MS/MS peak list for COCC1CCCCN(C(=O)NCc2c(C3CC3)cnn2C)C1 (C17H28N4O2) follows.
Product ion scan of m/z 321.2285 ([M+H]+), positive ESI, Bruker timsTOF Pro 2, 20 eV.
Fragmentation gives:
123.092 (100) [C7H11N2+],
170.118 (98) [C9H16NO2+],
321.229 (47) [C17H29N4O2+],
135.092 (30) [C8H11N2+],
138.092 (17) [C8H12NO+],
199.145 (14) [C10H19N2O2+],
178.098 (11) [C9H12N3O+],
144.138 (5) [C8H18NO+],
289.203 (5) [C16H25N4O+]
